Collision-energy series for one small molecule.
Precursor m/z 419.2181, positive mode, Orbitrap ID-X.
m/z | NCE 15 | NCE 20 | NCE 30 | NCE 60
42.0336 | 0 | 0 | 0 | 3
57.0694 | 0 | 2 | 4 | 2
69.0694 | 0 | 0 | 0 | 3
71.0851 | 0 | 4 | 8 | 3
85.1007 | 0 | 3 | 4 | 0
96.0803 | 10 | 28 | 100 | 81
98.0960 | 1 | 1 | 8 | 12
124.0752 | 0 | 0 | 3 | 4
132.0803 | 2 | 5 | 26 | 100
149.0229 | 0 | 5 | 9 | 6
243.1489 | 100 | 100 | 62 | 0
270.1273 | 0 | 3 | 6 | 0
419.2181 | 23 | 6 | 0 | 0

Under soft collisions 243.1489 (C15H19N2O+) leads; under hard collisions 132.0803 (C9H10N+) leads.
Q: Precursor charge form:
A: [M+H]+
Q: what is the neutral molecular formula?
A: C23H26N6O2
Q: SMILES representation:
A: Cn1cc(-c2cnc(OC3CCN(CC(=O)N4CCc5ccccc54)CC3)nc2)cn1
